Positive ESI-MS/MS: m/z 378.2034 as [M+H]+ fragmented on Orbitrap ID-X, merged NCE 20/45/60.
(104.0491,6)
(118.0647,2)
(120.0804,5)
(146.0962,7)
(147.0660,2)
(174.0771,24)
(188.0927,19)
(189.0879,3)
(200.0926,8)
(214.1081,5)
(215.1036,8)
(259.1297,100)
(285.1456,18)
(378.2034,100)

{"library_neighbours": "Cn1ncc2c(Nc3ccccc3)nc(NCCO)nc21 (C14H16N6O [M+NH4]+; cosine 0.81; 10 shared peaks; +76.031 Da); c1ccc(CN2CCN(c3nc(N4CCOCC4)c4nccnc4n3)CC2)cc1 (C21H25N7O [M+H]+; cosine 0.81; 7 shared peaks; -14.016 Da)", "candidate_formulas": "C20H23N7O (-0.8 ppm), C12H27N9O3S (+1.0 ppm), C18H32ClNO5 (-2.1 ppm), C17H32FN3OS2 (-2.5 ppm), C15H31F3NO4P (+4.9 ppm); 27 CHNOPSFCl formulas within 5 ppm", "formula": "C20H23N7O", "name": "4-[2-(4-phenylpiperazinyl)pteridin-4-yl]morpholine", "smiles": "c1ccc(N2CCN(c3nc(N4CCOCC4)c4nccnc4n3)CC2)cc1"}
